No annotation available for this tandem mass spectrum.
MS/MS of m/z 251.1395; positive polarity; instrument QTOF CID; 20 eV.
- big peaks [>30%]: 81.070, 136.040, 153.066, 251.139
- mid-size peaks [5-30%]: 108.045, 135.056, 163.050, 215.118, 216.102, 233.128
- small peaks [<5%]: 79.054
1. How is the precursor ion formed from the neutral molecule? [M+H]+
2. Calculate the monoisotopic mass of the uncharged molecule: 250.1317
3. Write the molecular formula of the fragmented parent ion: C13H19N2O3+
4. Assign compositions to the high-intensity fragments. 153.066 C7H9N2O2+; 136.040 C7H6NO2+; 81.070 C6H9+
5. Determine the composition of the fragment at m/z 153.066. C7H9N2O2+
6. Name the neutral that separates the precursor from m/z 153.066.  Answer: C6H10O
7. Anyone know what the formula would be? C13H18N2O3
8. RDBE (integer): 6
9. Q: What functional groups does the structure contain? amide; phenol; alcohol; pyridine
10. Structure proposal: Cc1cc(O)nc(C(=O)NC2CC(O)C2(C)C)c1
